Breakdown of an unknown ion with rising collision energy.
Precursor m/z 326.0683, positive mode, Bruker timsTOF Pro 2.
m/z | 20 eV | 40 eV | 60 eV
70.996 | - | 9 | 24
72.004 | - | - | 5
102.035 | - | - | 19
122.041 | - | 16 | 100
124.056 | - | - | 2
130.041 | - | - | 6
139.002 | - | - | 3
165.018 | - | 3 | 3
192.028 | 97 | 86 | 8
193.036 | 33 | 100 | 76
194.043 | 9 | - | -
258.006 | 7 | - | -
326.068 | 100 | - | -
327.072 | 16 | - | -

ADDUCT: [M+H]+
FRAGMENTS: 192.028 C10H7FNS+
FORMULA: C15H16FNO2S2
SMILES: c1(-c2ccccc2F)nc(CS(=O)(=O)C2CCCC2)cs1
NAME: 4-[(cyclopentanesulfonyl)methyl]-2-(2-fluorophenyl)-1,3-thiazole
